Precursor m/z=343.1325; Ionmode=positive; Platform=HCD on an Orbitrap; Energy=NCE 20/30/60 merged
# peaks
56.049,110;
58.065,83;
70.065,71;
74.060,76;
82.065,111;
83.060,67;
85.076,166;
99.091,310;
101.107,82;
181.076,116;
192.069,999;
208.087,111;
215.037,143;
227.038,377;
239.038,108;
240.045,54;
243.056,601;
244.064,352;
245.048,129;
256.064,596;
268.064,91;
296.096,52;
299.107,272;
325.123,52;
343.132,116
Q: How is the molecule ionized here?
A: [M+H]+
Q: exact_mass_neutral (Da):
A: 342.1247
Q: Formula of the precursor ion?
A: C18H20ClN4O+
Q: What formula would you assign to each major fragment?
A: 256.064 C14H11ClN3+; 244.064 C13H11ClN3+; 227.038 C13H8ClN2+; 192.069 C13H8N2+; 99.091 C5H11N2+
Q: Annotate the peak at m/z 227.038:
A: C13H8ClN2+
Q: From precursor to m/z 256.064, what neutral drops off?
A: C4H9NO
Q: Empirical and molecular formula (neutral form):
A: C18H19ClN4O
Q: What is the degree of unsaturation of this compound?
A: 11
Q: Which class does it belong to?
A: Organoheterocyclic compounds > Benzodiazepines > Dibenzodiazepines
Q: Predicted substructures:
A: aniline nitrogen, benzene ring, piperazine, aryl chloride
Q: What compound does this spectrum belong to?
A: Clozapine N-oxide
Q: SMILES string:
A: C[N+]1([O-])CCN(C2=Nc3cc(Cl)ccc3Nc3ccccc32)CC1
